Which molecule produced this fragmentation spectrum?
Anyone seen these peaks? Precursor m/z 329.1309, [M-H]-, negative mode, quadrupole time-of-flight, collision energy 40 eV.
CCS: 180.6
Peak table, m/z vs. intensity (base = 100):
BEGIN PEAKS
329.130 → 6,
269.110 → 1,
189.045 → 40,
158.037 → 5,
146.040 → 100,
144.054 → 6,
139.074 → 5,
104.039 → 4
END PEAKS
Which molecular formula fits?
C18H19FN2O3
Suggested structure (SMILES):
O=C(O)CC1(NC(=O)c2ccc(F)c3ccncc23)CCCCC1
Molecule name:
2-[1-(5-fluoroisoquinoline-8-amido)cyclohexyl]acetic acid
